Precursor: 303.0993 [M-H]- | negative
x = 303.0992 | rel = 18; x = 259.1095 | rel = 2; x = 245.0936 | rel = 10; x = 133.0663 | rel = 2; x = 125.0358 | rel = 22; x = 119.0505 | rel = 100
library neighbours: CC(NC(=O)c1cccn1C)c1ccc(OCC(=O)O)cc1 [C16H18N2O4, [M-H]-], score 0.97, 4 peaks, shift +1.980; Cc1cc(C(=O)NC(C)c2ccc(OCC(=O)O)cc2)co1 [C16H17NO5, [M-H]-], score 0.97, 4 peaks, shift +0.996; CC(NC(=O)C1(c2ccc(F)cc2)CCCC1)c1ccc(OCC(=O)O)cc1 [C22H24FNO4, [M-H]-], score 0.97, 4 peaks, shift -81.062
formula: C15H16N2O5
fragments: 245.0936 C13H13N2O3-, 125.0358 C5H5N2O2-, 119.0505 C8H7O-
smiles: Cc1ocnc1C(=O)NC(C)c1ccc(OCC(=O)O)cc1
instrument: Bruker timsTOF Pro 2
collision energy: 20 eV
ccs: 187.7
